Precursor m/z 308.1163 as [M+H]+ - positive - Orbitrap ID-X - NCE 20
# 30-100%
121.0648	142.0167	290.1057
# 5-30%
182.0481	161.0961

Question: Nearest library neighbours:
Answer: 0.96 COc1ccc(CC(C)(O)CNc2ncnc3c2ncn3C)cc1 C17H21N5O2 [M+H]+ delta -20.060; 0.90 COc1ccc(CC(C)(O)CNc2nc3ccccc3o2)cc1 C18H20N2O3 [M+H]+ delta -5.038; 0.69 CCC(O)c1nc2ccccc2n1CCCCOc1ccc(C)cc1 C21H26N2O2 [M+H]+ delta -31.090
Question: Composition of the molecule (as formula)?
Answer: C15H18ClN3O2
Question: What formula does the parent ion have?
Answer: C15H19ClN3O2+
Question: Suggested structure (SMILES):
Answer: COc1ccc(CC(C)(O)CNc2ncc(Cl)cn2)cc1
